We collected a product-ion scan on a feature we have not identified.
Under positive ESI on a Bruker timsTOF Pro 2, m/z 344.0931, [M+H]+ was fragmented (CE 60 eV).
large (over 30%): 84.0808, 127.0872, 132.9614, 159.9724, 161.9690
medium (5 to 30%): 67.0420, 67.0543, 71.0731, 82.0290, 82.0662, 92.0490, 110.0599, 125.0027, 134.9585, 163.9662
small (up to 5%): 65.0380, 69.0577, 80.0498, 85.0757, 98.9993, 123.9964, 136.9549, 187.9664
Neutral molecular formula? C15H19Cl2N3O2. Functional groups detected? amide; tertiary amine; benzene ring; piperidine; aryl chloride. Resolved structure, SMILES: CN(C)C1CCN(C(=O)C(=O)Nc2ccc(Cl)cc2Cl)CC1.
